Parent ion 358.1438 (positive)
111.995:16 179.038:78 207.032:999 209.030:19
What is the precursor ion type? [M+H]+
What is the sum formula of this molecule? C18H20ClN5O
Functional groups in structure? amide, pyridine, piperidine, imidazole, aryl chloride
Best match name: 1-{6-chloro-2-ethylimidazo[1,2-a]pyridine-3-carbonyl}-3-(1H-imidazol-1-yl)piperidine
Structure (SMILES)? CCc1nc2ccc(Cl)cn2c1C(=O)N1CCCC(n2ccnc2)C1
MS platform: Bruker timsTOF Pro 2
Which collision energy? 40 eV
CCS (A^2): 187.7
